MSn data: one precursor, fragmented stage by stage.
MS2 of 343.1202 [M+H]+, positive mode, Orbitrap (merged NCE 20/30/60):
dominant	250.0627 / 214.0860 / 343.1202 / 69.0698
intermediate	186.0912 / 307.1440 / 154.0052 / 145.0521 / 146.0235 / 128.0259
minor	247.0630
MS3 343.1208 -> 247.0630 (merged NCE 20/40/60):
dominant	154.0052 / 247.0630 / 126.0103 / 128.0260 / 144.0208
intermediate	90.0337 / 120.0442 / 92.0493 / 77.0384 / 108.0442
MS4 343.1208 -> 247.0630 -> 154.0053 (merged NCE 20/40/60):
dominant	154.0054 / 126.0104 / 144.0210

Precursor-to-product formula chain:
C19H20ClN2O2+ -(C6H8O)-> C13H12ClN2O+ -(C6H7N)-> C7H5ClNO+
- Which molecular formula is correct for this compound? C19H19ClN2O2
- Give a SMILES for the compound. c1cccc(NC(=O)c2ccc(Cl)c(NC(=O)C3CCCC3)c2)c1
